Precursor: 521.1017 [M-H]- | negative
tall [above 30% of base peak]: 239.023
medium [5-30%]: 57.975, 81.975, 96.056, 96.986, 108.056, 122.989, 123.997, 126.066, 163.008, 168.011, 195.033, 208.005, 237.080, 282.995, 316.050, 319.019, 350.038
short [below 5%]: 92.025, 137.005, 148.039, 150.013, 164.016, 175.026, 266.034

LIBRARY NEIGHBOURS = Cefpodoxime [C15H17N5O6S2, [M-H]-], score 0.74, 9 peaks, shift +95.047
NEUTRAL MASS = 522.1104
FORMULA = C19H22N8O6S2
FRAGMENTS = 163.008 C6H3N4S-, 126.066 C5H8N3O-, 123.997 C4H2N3S-
CLASS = Beta lactams
NAME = cefoselisum
SMILES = CON=C(C(=O)NC1C(=O)N2C(C(=O)O)=C(Cn3ccc(=N)n3CCO)CSC12)c1csc(N)n1
INSTRUMENT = Orbitrap ID-X
COLLISION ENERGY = stepped or merged NCE 15/20/60
